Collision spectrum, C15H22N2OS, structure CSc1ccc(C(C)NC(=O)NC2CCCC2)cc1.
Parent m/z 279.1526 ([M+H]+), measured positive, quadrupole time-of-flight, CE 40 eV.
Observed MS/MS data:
153.056; 49 | 151.058; 999 (C9H11S+) | 136.034; 576 (C8H8S+) | 135.026; 186 (C8H7S+) | 118.078; 51 | 104.063; 175 (C8H8+) | 103.054; 162 (C8H7+) | 77.039; 84 (C6H5+)
CCS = 168.4
